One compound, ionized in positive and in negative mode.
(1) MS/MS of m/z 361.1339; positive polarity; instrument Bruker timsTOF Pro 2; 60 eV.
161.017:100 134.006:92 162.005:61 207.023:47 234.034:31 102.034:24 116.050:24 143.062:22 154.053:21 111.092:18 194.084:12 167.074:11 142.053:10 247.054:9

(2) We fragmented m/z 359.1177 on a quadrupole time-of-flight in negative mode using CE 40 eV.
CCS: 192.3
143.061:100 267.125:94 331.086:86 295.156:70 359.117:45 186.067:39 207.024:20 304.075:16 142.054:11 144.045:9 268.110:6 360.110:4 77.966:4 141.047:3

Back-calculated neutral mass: 360.1266 from 361.1339 as [M+H]+, 360.1250 from 359.1177 as [M-H]-.
Candidate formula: C17H20N4O3S
Key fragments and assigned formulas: from the [M+H]+ precursor, 247.054 C12H11N2O2S+; 234.034 C10H8N3O2S+; 161.017 C8H5N2S+; 143.062 C9H7N2+; 111.092 C6H11N2+
SMILES: c1(C(=O)N2CCN(C3CC3)CC2)nccc2c(S(N)(=O)=O)cccc12
